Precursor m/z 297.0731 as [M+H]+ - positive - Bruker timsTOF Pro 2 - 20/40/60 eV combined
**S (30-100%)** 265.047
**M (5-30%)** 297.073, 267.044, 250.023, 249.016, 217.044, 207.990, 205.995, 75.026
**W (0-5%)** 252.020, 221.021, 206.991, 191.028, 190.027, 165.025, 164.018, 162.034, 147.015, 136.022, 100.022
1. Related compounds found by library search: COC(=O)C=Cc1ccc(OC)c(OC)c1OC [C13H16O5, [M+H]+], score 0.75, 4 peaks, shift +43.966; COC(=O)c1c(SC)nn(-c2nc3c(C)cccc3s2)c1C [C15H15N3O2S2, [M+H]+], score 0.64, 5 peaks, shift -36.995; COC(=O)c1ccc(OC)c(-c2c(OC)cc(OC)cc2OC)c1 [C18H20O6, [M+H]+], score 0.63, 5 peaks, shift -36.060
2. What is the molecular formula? C13H16N2O2S2
3. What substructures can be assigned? methoxy; thioether; thiophene; pyrimidine
4. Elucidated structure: COCCn1c(SC)nc2sc3c(c2c1=O)CCC3
5. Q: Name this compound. 11-(2-methoxyethyl)-10-(methylsulfanyl)-7-thia-9,11-diazatricyclo[6.4.0.0,2,6]dodeca-1(8),2(6),9-trien-12-one
